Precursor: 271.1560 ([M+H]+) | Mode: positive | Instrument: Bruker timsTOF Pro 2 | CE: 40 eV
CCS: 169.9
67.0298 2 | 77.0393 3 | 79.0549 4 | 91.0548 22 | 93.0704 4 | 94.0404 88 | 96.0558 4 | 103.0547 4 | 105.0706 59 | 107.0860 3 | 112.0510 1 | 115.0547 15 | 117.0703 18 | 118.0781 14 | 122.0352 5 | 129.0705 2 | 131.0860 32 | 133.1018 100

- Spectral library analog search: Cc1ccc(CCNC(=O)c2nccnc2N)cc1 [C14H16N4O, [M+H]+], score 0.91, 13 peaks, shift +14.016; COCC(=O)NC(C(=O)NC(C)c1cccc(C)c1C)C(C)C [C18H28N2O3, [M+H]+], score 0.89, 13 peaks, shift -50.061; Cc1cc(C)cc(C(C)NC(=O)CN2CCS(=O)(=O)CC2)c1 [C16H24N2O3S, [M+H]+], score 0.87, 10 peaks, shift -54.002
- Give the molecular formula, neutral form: C15H18N4O
- What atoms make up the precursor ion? C15H19N4O+
- Which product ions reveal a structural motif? 91.0548 = benzyl/tropylium
- Which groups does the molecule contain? amide, benzene ring
- Identify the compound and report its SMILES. Cc1cc(C)cc(CCNC(=O)c2nccnc2N)c1
- Which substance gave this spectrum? 3-amino-N-[2-(3,5-dimethylphenyl)ethyl]pyrazine-2-carboxamide
